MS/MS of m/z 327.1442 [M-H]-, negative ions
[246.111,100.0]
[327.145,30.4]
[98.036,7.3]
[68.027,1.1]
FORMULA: C15H19F3N4O
SMILES: O=C(NCc1nnc[nH]1)C12CC3CC(C1)CC(C(F)(F)F)(C3)C2
INSTRUMENT: Bruker timsTOF Pro 2
COLLISION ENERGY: 40 eV
CCS: 178.6
